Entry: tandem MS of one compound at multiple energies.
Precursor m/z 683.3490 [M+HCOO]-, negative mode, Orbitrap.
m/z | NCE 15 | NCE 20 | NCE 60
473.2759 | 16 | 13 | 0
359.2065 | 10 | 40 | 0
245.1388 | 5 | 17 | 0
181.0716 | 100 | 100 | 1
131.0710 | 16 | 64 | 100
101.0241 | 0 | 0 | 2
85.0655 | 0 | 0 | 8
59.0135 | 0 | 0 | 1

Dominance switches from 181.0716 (C6H13O6-) to 131.0710 (C6H11O3-) across the collision energy range.
FORMULA: C30H54O14
SMILES: CCC(C)C(O)C(=O)OC(C(=O)OC(C(=O)OC(C(=O)OCC(O)C(O)C(O)C(O)CO)C(C)CC)C(C)CC)C(C)CC
